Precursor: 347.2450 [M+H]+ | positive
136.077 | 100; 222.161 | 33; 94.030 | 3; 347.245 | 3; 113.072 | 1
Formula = C19H30N4O2
Smiles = CC(C)n1cccc1C(=O)N1CCN(C(=O)NC2CCCCC2)CC1
Name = N-cyclohexyl-4-[1-(propan-2-yl)-1H-pyrrole-2-carbonyl]piperazine-1-carboxamide
Instrument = Bruker timsTOF Pro 2
Collision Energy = 20 eV
Ccs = 182.4
